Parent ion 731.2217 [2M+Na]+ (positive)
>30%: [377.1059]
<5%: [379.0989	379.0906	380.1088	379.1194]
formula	C18H18N4O2S
rdbe	12
instrument	Bruker timsTOF Pro 2
collision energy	20 eV
ccs	245.9
